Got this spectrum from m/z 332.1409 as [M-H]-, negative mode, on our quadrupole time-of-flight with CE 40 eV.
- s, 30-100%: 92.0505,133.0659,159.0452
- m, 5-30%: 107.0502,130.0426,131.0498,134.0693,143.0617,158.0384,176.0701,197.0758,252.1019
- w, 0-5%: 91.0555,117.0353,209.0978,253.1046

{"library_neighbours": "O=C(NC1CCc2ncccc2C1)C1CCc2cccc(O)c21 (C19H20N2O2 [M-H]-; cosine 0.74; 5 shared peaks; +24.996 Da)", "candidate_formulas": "C13H19N9S (-0.7 ppm), C20H19N3O2 (+1.3 ppm), C8H22F2N7O3P (-2.4 ppm), C10H20FN9OS (-4.1 ppm), C18H18F3N3 (+8.7 ppm); 48 CHNOPSFCl formulas within 10 ppm", "formula": "C20H19N3O2", "fragments": "159.0452 C10H7O2-; 133.0659 C9H9O-; 107.0502 C7H7O-", "smiles": "O=C(NCc1nccn1-c1ccccc1)C1CC1c1cccc(O)c1"}
